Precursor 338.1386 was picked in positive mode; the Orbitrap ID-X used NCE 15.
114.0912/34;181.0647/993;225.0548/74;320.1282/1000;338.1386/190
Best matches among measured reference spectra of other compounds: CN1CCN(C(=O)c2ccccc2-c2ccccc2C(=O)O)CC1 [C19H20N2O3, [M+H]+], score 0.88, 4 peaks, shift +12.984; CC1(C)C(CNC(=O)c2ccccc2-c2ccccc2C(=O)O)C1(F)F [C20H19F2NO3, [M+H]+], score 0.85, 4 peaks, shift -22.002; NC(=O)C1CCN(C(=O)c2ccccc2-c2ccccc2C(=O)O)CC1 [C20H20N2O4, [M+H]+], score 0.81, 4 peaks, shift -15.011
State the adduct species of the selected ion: [M+H]+
Possible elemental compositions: C20H19NO4 (-0.3 ppm), C18H21F2NOS (+0.4 ppm), C15H19F4NO3 (+3.6 ppm); 31 CHNOPSFCl formulas within 5 ppm
Formula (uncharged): C20H19NO4
Write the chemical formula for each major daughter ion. 320.1282 C20H18NO3+, 225.0548 C14H9O3+, 181.0647 C13H9O+
Canonical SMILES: O=C(O)c1ccccc1-c1ccccc1C(=O)NC1CC2CCC1O2
